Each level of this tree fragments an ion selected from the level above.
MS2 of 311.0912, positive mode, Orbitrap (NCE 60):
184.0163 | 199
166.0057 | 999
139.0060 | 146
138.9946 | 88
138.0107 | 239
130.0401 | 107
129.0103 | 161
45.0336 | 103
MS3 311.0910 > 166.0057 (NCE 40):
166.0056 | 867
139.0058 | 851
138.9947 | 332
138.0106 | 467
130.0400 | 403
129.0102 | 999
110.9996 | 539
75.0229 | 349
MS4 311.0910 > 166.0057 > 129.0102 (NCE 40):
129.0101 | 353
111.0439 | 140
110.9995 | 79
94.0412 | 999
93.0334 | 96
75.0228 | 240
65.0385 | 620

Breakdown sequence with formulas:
C13H16ClN4O3+ -(C5H11N3O2)-> C8H5ClNO+
1. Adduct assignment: [M+H]+
2. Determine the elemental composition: C13H15ClN4O3
3. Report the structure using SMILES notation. n1oc(CCOC)nc1CNc1ccc(Cl)cc1C(N)=O
